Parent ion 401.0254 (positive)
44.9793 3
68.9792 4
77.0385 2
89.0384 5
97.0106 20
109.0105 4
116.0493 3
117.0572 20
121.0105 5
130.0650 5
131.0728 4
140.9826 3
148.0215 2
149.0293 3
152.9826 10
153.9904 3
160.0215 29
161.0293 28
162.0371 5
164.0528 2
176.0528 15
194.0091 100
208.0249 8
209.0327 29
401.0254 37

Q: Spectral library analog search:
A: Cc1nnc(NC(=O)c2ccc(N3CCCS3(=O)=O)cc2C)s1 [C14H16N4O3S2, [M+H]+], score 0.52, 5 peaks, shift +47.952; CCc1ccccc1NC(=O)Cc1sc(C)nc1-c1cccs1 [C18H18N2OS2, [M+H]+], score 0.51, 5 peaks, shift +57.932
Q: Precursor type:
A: [M+H]+
Q: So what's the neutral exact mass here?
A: 400.0185
Q: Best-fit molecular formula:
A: C16H14F2N2O2S3
Q: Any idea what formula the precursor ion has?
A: C16H15F2N2O2S3+
Q: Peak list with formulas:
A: 209.0327 C10H11NS2+; 208.0249 C10H10NS2+; 194.0091 C9H8NS2+; 97.0106 C5H5S+; 68.9792 C3HS+
Q: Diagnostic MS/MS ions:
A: 77.0385 = phenyl
Q: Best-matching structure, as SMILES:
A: CCc1nc(-c2cc(S(=O)(=O)Nc3ccc(F)cc3F)c(C)s2)cs1
Q: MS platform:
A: Orbitrap ID-X, MSn scans merged into one pseudo-MS2
Q: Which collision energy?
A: stepped or merged NCE 20/40/45/60
